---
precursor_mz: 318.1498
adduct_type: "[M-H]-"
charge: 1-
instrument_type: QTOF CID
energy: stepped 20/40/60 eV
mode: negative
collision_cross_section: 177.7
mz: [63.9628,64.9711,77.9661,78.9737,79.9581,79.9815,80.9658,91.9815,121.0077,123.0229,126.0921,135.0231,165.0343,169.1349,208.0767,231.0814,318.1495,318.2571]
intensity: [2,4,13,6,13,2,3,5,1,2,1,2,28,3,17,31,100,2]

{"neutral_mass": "319.1566", "precursor_ion": "C13H24N3O4S-", "formula": "C13H25N3O4S", "groups": "amide; sulfonamide; morpholine", "smiles": "O=C(CC1CCCC1)NCCNS(=O)(=O)N1CCOCC1", "name": "2-cyclopentyl-N-{2-[(morpholine-4-sulfonyl)amino]ethyl}acetamide"}
